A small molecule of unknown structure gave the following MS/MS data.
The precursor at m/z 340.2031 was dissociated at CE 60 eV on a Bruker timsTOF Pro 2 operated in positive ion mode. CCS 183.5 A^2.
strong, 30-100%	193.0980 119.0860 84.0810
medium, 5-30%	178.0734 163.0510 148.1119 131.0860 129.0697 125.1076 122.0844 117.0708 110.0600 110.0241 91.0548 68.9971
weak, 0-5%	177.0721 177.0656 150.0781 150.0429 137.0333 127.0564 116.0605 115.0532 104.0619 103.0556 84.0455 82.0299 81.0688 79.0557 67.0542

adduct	[M+H]+
formula	C20H25N3O2
rdbe	10
smiles	Cc1nc(C(C)(C)C)[nH]c(=O)c1C(=O)N1CCc2ccccc2CC1
